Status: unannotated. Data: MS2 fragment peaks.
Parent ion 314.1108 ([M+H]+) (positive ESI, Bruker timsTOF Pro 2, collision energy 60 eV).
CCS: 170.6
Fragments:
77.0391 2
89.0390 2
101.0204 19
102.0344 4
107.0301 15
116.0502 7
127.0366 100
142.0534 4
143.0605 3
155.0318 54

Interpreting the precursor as [M+H]+ gives M = 314.1108 - 1.0073, i.e. 313.1035 Da.
Tolerance 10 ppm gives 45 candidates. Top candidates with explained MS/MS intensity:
C14H14F3N3O2 -0.9 ppm, 100%
C15H18F2NO2P -2.5 ppm, 100%
C17H13F2N3O +2.7 ppm, 100%
C9H12FN9O3 -3.8 ppm, 100%
C7H11F4N9O +4.0 ppm, 100%
The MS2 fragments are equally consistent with C17H13F2N3O and with C14H14F3N3O2; C17H13F2N3O is the formula (+2.7 ppm, RDBE 12).
Product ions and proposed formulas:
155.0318 C8H5F2O+, loss of C9H9N3
127.0366 C7H5F2+, loss of C10H9N3O
Which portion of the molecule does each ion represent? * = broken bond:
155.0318 *C(=O)c1cc(F)c(C)cc1F
127.0366 *c1cc(F)c(C)cc1F
We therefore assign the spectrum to Cc1cc(F)c(C(=O)Nc2ccccc2-c2ncc[nH]2)cc1F, a compound of formula C17H13F2N3O.
